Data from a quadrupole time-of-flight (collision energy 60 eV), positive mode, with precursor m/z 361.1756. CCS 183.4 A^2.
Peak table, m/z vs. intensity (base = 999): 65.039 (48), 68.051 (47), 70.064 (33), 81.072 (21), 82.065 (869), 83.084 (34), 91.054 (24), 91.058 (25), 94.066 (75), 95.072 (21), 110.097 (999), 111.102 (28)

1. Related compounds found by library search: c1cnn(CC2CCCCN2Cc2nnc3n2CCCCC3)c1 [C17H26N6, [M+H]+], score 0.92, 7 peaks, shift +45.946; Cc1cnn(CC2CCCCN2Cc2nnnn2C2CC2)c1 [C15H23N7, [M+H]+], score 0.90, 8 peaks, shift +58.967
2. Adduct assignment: [M+Na]+
3. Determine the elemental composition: C18H22N6O
4. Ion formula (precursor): C18H22N6NaO+
5. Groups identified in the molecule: tertiary amine, pyridine, piperidine, pyrazole
6. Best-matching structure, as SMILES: n1cc(C)cn1CC1CCCCN1Cc1nc(-c2ccccn2)no1
